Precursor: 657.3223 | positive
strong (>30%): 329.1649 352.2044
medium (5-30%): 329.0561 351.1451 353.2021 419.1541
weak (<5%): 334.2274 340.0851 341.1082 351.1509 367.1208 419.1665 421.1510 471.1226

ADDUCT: [2M+H]+
FORMULA: C14H24N4O3S
INSTRUMENT: Bruker timsTOF Pro 2
COLLISION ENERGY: 20 eV
CCS: 251.3
